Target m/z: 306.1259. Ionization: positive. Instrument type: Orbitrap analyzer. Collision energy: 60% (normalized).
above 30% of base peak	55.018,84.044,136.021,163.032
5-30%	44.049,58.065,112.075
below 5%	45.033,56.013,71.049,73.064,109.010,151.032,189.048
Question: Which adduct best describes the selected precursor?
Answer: [M+H]+
Question: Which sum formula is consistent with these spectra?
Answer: C15H19N3O2S
Question: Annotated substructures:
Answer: amide; methoxy; benzene ring; thiazole
Question: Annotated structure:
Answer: c1cccc2nc(N3CC(C(=O)NCCCOC)C3)sc12
